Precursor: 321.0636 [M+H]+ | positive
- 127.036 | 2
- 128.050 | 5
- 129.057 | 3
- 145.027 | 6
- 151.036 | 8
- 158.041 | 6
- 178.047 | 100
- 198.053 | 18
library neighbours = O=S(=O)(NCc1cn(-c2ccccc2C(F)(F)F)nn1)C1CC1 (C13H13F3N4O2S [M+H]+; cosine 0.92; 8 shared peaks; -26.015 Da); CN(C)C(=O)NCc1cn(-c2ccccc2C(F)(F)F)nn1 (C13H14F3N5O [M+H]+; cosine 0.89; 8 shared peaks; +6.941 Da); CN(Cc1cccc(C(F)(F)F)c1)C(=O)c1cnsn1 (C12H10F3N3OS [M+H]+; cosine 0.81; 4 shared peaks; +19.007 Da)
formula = C11H11F3N4O2S
fragments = 145.027 C7H4F3+
rdbe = 7
smiles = CS(=O)(=O)NCc1cn(-c2ccccc2C(F)(F)F)nn1
name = N-({1-[2-(trifluoromethyl)phenyl]-1H-1,2,3-triazol-4-yl}methyl)methanesulfonamide
instrument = Bruker timsTOF Pro 2
collision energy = 40 eV
ccs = 162.9
